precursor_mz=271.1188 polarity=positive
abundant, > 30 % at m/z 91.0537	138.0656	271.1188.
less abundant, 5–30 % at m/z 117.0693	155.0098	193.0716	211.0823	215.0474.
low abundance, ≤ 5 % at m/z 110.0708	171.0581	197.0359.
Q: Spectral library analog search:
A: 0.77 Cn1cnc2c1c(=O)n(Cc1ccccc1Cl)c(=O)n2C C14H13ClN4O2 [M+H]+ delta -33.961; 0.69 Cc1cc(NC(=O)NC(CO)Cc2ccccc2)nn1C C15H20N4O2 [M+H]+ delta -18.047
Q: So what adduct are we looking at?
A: [M+H]+
Q: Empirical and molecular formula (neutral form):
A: C14H14N4O2
Q: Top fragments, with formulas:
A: 193.0716 C8H9N4O2+, 91.0537 C7H7+
Q: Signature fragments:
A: 91.0537 = benzyl/tropylium
Q: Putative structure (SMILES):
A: Cn1cnc2c1c(=O)n(Cc1ccccc1)c(=O)n2C
Q: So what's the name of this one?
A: 1-Benzyltheobromine
Q: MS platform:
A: Orbitrap ID-X
Q: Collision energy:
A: 30% (normalized)
